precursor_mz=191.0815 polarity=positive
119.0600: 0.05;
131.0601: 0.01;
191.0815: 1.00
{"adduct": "[M+H]+", "candidate_formulas": "C10H10N2O2 (0.0 ppm), C5H11ClN6 (+4.5 ppm)", "formula": "C10H10N2O2", "fragments": "119.0600 C7H7N2+", "smiles": "O=C(O)CCn1cnc2ccccc21", "instrument": "Orbitrap ID-X", "collision_energy": "NCE 20"}
